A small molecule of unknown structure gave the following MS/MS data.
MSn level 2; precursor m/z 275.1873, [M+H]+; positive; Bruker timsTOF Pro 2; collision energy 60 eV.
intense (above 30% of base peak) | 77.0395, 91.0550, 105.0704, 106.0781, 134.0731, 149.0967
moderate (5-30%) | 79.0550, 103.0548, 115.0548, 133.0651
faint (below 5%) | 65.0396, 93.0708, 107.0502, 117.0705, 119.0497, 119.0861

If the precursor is [M+H]+, then M = 275.1873 - 1.0073 = 274.1800 Da.
Within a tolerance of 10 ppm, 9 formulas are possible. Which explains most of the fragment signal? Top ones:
C12H23FN4O2 -1.8 ppm, 27%
C15H22N4O +2.4 ppm, 91%
C13H27N2O2P -3.6 ppm, 28%
C8H19FN10 +8.0 ppm, 64%
C12H26N4OS -9.9 ppm, 19%
The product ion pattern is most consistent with C15H22N4O (mass error +2.4 ppm, RDBE 7).
Explaining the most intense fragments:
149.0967 C10H13O+, loss of C5H10N4
106.0781 C8H10+, loss of C7H13N4O
105.0704 C8H9+, loss of C7H14N4O
91.0550 C7H7+, loss of C8H16N4O; benzyl/tropylium
77.0395 C6H5+, loss of C9H18N4O; phenyl
Substructure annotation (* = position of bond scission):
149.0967 *Cc1cc(C)c(OC)c(C)c1
106.0781 *c1cc(C)c(*)c(C)c1
105.0704 *c1cc(C)c(*)c(C)c1
We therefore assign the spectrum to COc1c(C)cc(CN(C)Cc2cn(C)nn2)cc1C, a compound of formula C15H22N4O.
